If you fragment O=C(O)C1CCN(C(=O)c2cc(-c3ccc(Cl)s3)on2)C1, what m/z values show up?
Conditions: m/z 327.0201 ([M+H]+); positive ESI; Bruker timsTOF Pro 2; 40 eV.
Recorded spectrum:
68.050	114	C4H6N+
70.065	376	C4H8N+
78.033	63	C5H4N+
96.044	451	C5H6NO+
98.061	56	C5H8NO+
124.039	351	C6H6NO2+
142.049	103	C6H8NO3+
144.951	687
155.967	800	C6H3ClNS+
167.967	100	C7H3ClNS+
183.962	57	C7H3ClNOS+
211.957	999	C8H3ClNO2S+
Ion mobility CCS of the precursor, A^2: 173.3
